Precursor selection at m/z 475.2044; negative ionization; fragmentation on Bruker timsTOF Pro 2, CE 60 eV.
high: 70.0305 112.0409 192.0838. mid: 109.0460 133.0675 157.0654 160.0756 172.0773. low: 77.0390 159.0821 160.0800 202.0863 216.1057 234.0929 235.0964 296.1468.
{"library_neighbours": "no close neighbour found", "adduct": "[M+HCOO]-", "neutral_mass": "430.2057", "formula": "C27H27FN2O2", "smiles": "O=C(NCCc1ccc(F)cc1)C1CCC(=O)N(Cc2ccccc2)C1c1ccccc1"}
